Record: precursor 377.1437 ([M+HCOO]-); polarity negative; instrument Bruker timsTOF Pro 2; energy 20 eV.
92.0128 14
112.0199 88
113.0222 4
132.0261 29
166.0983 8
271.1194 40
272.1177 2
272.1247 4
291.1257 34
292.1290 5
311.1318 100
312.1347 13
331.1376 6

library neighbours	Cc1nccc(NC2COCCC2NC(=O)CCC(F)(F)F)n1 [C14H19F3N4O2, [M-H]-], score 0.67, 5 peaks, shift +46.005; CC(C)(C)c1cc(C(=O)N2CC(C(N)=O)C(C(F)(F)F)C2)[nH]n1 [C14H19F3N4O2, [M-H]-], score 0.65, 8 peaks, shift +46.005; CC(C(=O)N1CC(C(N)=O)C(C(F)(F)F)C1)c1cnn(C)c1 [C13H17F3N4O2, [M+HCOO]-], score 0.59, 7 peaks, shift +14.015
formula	C14H19F3N4O2
smiles	CC(C)COc1cncc(N2CC(C(N)=O)C(C(F)(F)F)C2)n1
